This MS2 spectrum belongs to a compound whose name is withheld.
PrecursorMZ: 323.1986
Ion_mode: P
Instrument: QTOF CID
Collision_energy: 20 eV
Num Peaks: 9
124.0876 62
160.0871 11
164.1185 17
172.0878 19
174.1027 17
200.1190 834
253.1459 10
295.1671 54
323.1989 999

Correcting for [M+H]+, the parent compound comes out at 323.1986 - 1.0073 = 322.1913 Da.
Within 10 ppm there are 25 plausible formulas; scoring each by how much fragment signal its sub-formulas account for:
C15H23FN6O -1.3 ppm, 99%
C18H22N6 +2.3 ppm, 100%
C10H26N8O2S +4.3 ppm, 94%
C15H26N6S -8.2 ppm, 94%
C11H27N6O3P +9.6 ppm, 93%
Consensus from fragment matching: C18H22N6 (+2.3 ppm error, RDBE 11).
Annotated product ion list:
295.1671 C16H19N6+, loss of ethylene (C2H4)
200.1190 C12H14N3+, loss of C6H9N3
124.0876 C6H10N3+, loss of C12H13N3
Formula C18H22N6 - structure c1ccnc(CN(C)C2CCN(c3cc(C)nc(C)c3C#N)C2)n1.
